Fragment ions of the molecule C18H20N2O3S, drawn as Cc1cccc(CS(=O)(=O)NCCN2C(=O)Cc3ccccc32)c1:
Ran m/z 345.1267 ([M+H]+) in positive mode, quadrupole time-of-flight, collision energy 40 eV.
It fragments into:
# M/Z | Int.
105.070 | 59.0
146.058 | 21.2
147.092 | 58.7
150.065 | 84.0
162.067 | 43.3
168.153 | 57.1
175.088 | 25.3
179.082 | 100.0
188.085 | 29.8
189.160 | 6.1
192.085 | 21.4
202.089 | 30.3
204.012 | 31.5
204.021 | 10.3
205.108 | 18.6
230.125 | 18.1
232.147 | 97.3
Ion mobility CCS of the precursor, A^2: 246.4
